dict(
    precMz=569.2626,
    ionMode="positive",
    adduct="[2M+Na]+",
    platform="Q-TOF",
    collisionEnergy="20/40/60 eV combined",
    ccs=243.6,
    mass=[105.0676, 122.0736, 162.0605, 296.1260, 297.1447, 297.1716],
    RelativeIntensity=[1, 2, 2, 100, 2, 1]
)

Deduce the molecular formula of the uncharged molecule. C16H19NO3
Can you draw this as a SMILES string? O=C(O)c1cccc(C(=O)N2CCCC3CCCC32)c1
